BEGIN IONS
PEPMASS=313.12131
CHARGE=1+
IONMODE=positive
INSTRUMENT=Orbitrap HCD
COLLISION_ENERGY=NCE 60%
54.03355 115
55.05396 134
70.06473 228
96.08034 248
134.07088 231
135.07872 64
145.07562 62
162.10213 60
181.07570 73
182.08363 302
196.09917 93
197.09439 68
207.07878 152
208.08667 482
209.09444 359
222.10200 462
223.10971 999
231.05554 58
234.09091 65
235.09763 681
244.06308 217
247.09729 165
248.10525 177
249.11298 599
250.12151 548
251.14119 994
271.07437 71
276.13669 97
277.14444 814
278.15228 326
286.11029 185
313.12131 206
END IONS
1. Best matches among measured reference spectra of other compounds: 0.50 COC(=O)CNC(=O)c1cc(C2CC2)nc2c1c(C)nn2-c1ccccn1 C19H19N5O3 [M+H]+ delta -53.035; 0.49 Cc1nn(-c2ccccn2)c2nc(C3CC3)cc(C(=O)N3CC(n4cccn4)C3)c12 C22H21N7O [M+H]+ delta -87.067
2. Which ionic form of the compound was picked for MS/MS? [M+H]+
3. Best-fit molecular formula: C17H17ClN4
4. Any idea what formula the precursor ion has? C17H18ClN4+
5. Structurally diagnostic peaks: 70.06473 = pyrrolinium (proline/pyrrolidine immonium)
6. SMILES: c1(Cl)ccccc1-c1cnn2c(N3CCCC3)cc(C)nc12
